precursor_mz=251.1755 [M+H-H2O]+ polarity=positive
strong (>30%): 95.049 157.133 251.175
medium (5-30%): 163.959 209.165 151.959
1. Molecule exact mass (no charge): 268.1787
2. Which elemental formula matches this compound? C14H24N2O3
3. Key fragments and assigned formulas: 209.165 C12H21N2O+; 157.133 C8H17N2O+; 95.049 C6H7O+
4. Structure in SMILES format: C1C(CN(C)C(=O)C2(O)CCCC2)CCN1C(C)=O
5. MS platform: Orbitrap ID-X
6. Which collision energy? NCE 20%
